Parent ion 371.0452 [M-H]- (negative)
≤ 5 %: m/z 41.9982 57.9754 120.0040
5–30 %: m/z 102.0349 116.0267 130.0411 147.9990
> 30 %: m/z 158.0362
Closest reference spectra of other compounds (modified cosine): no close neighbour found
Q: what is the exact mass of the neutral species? 372.0528
Which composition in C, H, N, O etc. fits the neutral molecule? C16H12N4O5S
Structure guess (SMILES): COC(=O)c1ccc(CSc2n[nH]c(=O)c3cc(-c4ccco4)nn23)o1
Proposed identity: METHYL 5-({[2-(FURAN-2-YL)-4-OXO-4H,5H-PYRAZOLO[1,5-D][1,2,4]TRIAZIN-7-YL]SULFANYL}METHYL)FURAN-2-CARBOXYLATE
MS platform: Orbitrap ID-X
Collision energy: NCE 60%
